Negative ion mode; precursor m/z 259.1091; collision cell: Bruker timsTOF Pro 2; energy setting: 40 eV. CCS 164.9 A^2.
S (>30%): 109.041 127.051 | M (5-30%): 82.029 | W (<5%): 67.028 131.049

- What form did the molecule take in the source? [M-H]-
- Best-fit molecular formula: C14H16N2O3
- Suggested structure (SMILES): c1ccc(CCC(=O)NC2CCC(=O)NC2=O)cc1
